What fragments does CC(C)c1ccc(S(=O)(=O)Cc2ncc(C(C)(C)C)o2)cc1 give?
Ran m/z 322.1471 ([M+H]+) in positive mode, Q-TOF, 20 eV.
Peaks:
96.0810:247 138.0916:837 167.0527:205 322.1474:999
Ion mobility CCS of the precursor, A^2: 184.2
